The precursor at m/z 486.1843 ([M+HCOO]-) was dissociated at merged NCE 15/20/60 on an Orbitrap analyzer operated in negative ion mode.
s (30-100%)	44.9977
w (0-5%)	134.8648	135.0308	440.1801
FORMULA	C24H25F2N3O3
SMILES	C1CCC(CC(O)c2ccc(F)cc2)N1C(=O)CCc1nc(-c2ccc(F)c(C)c2)no1
